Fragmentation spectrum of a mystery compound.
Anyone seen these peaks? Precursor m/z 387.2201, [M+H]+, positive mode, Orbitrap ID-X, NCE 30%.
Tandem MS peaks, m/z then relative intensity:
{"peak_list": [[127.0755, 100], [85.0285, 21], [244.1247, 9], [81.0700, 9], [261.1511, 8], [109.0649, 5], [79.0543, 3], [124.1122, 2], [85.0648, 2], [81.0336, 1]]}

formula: C21H27FN4O2
groups: amide, nitrile, pyridine, piperidine, aryl fluoride
smiles: N#Cc1cnc(N2CCC(C3(NC(=O)CCC4CCCO4)CC3)CC2)c(F)c1
